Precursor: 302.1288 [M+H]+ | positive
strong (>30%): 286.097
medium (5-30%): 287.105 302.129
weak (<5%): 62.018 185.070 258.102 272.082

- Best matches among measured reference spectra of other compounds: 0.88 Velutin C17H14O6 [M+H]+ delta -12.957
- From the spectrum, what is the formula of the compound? C19H15N3O
- Main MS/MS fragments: 287.105 C18H13N3O+, 286.097 C18H12N3O+, 272.082 C17H10N3O+
- Neutral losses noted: CH3 (a methyl radical) to 287.105
- Likely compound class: Diazanaphthalenes
- NP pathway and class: Alkaloids; Tryptophan alkaloids
- Proposed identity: Dehydroevodiamine
- Structure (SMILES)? CN1C2=C3N=c4ccccc4=C3CCN2C(=O)c2ccccc21
- Instrument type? Orbitrap ID-X
- Collision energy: NCE 60
